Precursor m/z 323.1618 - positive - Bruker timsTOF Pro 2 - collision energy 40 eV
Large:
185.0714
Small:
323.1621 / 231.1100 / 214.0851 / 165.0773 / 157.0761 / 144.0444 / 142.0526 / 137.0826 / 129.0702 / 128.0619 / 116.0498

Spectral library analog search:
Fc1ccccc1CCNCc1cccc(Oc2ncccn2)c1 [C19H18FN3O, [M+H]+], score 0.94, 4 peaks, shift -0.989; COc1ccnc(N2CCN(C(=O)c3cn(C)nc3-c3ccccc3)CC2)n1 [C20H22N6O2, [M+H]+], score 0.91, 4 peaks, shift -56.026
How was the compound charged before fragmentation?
[M+H]+
Mass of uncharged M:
322.1542
Composition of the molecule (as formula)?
C17H18N6O
Write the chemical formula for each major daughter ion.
185.0714 C11H9N2O+; 137.0826 C6H9N4+
What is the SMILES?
Cc1nn(-c2ccccc2)cc1C(=O)N1CCn2c(C)nnc2C1
